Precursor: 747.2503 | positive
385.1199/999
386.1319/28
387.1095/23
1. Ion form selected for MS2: [2M+Na]+
2. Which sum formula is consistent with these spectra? C18H22N2O4S
3. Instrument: Bruker timsTOF Pro 2
4. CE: 20 eV
5. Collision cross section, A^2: 255.2
